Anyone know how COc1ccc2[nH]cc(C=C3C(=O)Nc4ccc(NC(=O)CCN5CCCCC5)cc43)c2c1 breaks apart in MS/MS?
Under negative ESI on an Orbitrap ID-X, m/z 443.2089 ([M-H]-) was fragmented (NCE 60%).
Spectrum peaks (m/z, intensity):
m/z 273.0660  0.02 C17H9N2O2- / 288.0771  0.06 C17H10N3O2- / 289.0845  0.65 / 301.0970  0.12 C19H13N2O2- / 302.1031  0.04 / 316.0713  1.00 C18H10N3O3- / 343.0949  0.03 C20H13N3O3- / 344.1025  0.08 C20H14N3O3-
